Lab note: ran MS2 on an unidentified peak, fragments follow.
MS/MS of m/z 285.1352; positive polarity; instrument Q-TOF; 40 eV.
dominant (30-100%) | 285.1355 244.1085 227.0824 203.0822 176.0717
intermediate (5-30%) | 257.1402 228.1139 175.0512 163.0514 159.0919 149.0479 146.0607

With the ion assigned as [M+H]+, the free molecule has mass 285.1352 - 1.0073 = 284.1279.
Considering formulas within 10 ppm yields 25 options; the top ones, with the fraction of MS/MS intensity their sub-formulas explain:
C8H16N10S -0.3 ppm, 89%
C7H18ClFN8O +1.1 ppm, 100%
C15H16N4O2 +2.1 ppm, 100%
Equal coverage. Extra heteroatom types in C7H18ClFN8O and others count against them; C15H16N4O2 stands (+2.1 ppm, RDBE 10).
Consistent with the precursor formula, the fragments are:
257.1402 C14H17N4O+, loss of carbon monoxide (CO)
163.0514 C8H7N2O2+, loss of C7H10N2
Bond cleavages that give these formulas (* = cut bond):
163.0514 *Nc1ccc2c(c1)oc(=O)n2C
Result: 3-methyl-6-[(2,5,6-trimethylpyrimidin-4-yl)amino]-2,3-dihydro-1,3-benzoxazol-2-one | C15H16N4O2 | O=c1oc2cc(Nc3nc(C)nc(C)c3C)ccc2n1C
